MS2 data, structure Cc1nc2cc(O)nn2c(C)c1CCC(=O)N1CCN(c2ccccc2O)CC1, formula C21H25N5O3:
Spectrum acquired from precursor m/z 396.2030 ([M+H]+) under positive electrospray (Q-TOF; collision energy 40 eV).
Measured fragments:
(136.077 21%) C8H10NO+
(148.088 5%) C8H10N3+
(176.083 100%) C9H10N3O+
(177.101 9%) C10H13N2O+
(178.099 5%) C9H12N3O+
(179.119 49%) C10H15N2O+
(192.113 3%) C10H14N3O+
(218.093 25%) C11H12N3O2+
(220.109 15%) C11H14N3O2+
(297.160 2%)
(378.192 9%) C21H24N5O2+
(396.206 3%) C21H26N5O3+
